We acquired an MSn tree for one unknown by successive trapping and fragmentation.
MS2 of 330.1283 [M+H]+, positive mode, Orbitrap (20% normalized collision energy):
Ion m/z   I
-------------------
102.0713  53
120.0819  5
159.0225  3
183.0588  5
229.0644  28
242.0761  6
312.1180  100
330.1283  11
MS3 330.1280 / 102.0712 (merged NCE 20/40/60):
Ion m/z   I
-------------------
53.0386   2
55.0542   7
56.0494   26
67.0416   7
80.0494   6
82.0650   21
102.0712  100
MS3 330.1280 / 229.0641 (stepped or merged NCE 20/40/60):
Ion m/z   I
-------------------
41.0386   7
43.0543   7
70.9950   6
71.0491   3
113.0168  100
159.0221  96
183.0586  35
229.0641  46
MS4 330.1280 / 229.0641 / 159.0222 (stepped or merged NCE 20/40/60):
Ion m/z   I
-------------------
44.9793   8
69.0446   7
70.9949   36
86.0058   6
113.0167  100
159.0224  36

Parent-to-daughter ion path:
C14H21FN3O3S+, minus C9H12N2O3S gives C5H9FN+
Question: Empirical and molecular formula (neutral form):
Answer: C14H20FN3O3S
Question: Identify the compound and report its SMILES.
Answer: CC(C)C(=O)Nc1nc(CC(=O)N2CC(F)CC2CO)cs1
